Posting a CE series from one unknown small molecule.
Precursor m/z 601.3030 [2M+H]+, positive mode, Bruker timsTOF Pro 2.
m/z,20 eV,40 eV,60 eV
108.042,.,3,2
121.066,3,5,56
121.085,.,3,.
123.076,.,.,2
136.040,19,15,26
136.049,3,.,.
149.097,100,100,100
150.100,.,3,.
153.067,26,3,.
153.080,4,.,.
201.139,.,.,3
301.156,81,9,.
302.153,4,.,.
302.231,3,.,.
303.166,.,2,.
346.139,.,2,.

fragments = 301.156 C17H21N2O3+, 153.067 C7H9N2O2+, 149.097 C10H13O+, 136.040 C7H6NO2+, 121.066 C8H9O+
formula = C17H20N2O3
smiles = O=C(Cn1ccccc1=O)NC(CC)c1ccc(OC)cc1
